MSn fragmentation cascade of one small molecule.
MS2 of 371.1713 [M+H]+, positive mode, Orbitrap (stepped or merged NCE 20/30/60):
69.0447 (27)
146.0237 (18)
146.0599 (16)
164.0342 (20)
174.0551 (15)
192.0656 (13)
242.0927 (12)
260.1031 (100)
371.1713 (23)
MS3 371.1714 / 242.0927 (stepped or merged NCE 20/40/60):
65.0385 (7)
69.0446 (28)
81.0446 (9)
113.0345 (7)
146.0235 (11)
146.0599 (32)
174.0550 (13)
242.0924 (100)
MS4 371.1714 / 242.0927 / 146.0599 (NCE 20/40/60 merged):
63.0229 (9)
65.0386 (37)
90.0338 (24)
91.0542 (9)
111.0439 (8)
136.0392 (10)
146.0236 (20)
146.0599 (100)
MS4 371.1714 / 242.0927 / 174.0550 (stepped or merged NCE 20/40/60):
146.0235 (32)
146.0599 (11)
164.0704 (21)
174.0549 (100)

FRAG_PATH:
C19H23N4O4+, minus C6H11NO2 gives C13H12N3O2+, minus C4H4N2O gives C9H8NO+
C19H23N4O4+, minus C6H11NO2 gives C13H12N3O2+, minus C3H4N2 gives C10H8NO2+
Elemental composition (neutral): C19H22N4O4
Best-matching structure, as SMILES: O=C(CCn1ccnc1)Nc1cccc(C(=O)N2CCCCC2C(=O)O)c1
